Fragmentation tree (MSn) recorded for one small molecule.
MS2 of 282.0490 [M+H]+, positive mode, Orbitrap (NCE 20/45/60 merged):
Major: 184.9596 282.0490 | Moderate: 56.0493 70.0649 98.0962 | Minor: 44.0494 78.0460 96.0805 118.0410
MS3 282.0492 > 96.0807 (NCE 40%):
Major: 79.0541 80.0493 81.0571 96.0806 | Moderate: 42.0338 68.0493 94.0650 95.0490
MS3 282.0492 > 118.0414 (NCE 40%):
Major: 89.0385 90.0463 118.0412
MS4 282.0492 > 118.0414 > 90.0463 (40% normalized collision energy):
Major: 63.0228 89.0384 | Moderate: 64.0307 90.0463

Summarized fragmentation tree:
C13H17BrNO+ -(C7H7BrO)-> C6H10N+
C13H17BrNO+ -(C5H11BrN)-> C8H6O+ -(CO)-> C7H6+
1. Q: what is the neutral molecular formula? C13H16BrNO
2. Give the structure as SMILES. Brc1ccc2c(c1)CCC1(CCNCC1)O2
